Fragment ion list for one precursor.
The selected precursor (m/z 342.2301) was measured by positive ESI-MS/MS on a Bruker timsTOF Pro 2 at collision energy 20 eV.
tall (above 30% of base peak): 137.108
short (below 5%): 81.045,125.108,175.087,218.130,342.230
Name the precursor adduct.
[M+H]+
Mass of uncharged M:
341.2216
Precursor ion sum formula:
C19H28N5O+
What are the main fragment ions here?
218.130 C12H16N3O+; 137.108 C8H13N2+; 81.045 C4H5N2+
Deduce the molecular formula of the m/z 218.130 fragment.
C12H16N3O+
Which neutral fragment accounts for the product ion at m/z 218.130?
C7H12N2
Empirical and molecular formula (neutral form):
C19H27N5O
RDB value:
9
Which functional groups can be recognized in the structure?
lactam; secondary amine; pyridine; pyrazole
Identify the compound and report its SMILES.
C1C(=O)N(C)C(c2cccnc2)C1CNCc1cnn(CC(C)C)c1
